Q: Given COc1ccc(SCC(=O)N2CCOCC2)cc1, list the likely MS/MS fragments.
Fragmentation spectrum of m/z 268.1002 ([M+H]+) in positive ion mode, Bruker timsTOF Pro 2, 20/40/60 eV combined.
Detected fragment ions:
#mass,rel. int.,assignment
88.0763,100.0,C4H10NO+
107.0500,9.1,C7H7O+
109.0652,14.6,C7H9O+
137.0066,9.6,C7H5OS+
138.0139,15.4,C7H6OS+
153.0375,64.6,C8H9OS+
160.0438,10.5,C6H10NO2S+
268.1004,35.8,C13H18NO3S+
Collision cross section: 158.6
